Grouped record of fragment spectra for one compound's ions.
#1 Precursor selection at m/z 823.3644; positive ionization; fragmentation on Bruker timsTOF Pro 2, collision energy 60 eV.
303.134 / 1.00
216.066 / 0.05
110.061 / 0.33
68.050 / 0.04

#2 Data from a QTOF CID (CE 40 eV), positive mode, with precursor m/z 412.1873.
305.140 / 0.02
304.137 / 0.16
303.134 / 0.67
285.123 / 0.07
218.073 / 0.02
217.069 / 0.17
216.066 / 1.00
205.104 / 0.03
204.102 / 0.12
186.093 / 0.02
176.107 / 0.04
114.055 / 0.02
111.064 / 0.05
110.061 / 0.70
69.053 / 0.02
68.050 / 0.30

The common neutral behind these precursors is 411.1786 from 823.3644 as [2M+H]+, 411.1800 from 412.1873 as [M+H]+.
1. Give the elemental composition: C22H25N3O5
2. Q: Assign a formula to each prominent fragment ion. from the [2M+H]+ precursor, 303.134 C16H19N2O4+; 216.066 C12H10NO3+; 110.061 C6H8NO+; 68.050 C4H6N+
3. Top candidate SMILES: c1cc(CN2C(=O)CCC2=O)ccc1C(=O)N1CCC(OCc2c(C)noc2C)C1
4. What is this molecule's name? 1-[(4-{3-[(3,5-dimethyl-1,2-oxazol-4-yl)methoxy]pyrrolidine-1-carbonyl}phenyl)methyl]pyrrolidine-2,5-dione
